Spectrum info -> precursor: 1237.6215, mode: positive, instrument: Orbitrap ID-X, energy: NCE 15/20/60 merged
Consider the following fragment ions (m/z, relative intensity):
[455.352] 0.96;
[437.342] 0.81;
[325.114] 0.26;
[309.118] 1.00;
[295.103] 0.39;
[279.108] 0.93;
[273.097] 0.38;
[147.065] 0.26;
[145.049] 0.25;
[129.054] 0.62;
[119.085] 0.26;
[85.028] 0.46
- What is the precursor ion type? [M+H]+
- MONOISOTOPIC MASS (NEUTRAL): 1236.6139
- Which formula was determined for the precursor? C59H97O27+
- Main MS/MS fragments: 309.118 C12H21O9+; 279.108 C11H19O8+; 129.054 C6H9O3+
- Determine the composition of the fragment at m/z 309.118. C12H21O9+
- For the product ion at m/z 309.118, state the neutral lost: C47H76O18
- What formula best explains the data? C59H96O27
- Unsaturation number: 12
- Chemical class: Lipids and lipid-like molecules > Prenol lipids > Terpene glycosides
- What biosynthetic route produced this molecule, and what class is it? Terpenoids > Triterpenoids
- Substructures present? ester; alcohol; glycoside
- Chemical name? leiyemudanoside B
- Give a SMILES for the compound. CC1OC(OC2C(CO)OC(OCC3OC(OC(=O)C45CCC(C)(C)CC4C4=CCC6C7(C)CCC(OC8OCC(O)C(OC9OC(CO)C(O)C(O)C9O)C8O)C(C)(CO)C7CCC6(C)C4(C)CC5)C(O)C(O)C3O)C(O)C2O)C(O)C(O)C1O
